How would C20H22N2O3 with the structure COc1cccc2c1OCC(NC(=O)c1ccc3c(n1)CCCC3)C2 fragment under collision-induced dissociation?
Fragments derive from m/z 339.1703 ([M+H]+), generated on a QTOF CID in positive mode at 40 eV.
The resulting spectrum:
**+++ above 30% of base peak** 132.0817 / 137.0607
**++ 5-30%** 103.0551 / 105.0706 / 117.0584 / 131.0498 / 135.0813 / 159.0928 / 160.0767 / 163.0761
**+ below 5%** 79.0547 / 91.0549 / 115.0552 / 151.0762 / 339.1717
CCS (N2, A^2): 188.9
